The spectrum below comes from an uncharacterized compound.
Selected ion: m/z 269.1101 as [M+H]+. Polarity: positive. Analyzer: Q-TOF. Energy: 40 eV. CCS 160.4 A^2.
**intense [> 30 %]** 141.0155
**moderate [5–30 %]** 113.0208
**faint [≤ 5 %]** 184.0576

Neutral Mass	268.1023
Precursor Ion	C13H15F2N2O2+
Fragments	141.0155 C7H3F2O+, 113.0208 C6H3F2+
Formula	C13H14F2N2O2
Rdbe	7
Groups	amide; benzene ring; piperazine; aryl fluoride
Smiles	CC(=O)N1CCN(C(=O)c2ccc(F)cc2F)CC1
